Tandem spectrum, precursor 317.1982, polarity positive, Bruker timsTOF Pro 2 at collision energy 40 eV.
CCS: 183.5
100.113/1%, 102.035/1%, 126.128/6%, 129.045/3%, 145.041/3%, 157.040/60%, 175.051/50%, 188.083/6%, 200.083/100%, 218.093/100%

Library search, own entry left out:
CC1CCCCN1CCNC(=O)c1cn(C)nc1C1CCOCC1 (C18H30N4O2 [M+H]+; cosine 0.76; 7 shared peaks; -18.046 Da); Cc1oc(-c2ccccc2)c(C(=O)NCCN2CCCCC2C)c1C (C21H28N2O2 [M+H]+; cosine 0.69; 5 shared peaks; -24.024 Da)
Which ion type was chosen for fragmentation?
[M+H]+
Which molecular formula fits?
C17H24N4O2
Putative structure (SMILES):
CC1(C)CCN(CCNC(=O)c2ccc3[nH]c(CO)nc3c2)C1
